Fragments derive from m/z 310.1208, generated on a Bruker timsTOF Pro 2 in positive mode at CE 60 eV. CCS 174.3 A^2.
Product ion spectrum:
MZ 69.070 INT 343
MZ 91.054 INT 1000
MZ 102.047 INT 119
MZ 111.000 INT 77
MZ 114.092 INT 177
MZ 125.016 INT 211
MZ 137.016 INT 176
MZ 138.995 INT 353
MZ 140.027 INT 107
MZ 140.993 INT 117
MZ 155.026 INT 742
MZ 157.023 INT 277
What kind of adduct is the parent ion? [M+H]+
What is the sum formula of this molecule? C16H20ClNO3
Can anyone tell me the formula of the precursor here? C16H21ClNO3+
Which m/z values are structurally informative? 125.016 = chlorobenzyl; 91.054 = benzyl/tropylium
SMILES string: COC(=O)CC(NC(=O)C1CCCC1)c1ccc(Cl)cc1
